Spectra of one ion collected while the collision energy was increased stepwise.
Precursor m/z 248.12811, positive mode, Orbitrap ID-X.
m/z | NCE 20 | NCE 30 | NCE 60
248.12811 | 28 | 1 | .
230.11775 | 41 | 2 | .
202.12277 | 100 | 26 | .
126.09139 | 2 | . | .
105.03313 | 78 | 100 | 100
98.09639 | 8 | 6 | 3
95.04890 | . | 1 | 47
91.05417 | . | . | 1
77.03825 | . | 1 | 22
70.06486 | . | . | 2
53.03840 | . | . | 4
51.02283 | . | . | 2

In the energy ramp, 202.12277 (C13H16NO+) starts as the base peak and 105.03313 (C7H5O+) ends as it.
1. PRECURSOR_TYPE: [M+H]+
2. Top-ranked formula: C14H17NO3
3. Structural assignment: CC1(C(=O)O)CCCN(C(=O)c2ccccc2)C1
